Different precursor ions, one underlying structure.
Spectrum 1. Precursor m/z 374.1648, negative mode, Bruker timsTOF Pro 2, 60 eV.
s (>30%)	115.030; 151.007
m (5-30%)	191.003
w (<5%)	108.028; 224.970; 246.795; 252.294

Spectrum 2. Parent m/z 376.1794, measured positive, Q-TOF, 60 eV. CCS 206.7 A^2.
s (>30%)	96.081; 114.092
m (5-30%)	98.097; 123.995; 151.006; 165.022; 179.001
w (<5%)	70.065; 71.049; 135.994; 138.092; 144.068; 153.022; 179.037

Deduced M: 375.1721 from 374.1648 as [M-H]-, 375.1721 from 376.1794 as [M+H]+.
{"formula": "C20H26ClN3O2", "fragments": "from the [M-H]- precursor, 191.003 C9H4ClN2O-; 151.007 C7H4ClN2-; 115.030 C7H3N2-", "smiles": "N#Cc1ccc(NC(=O)CCN2CCC(OC3CCCC3)CC2)cc1Cl", "name": "N-(3-chloro-4-cyanophenyl)-3-[4-(cyclopentyloxy)piperidin-1-yl]propanamide"}
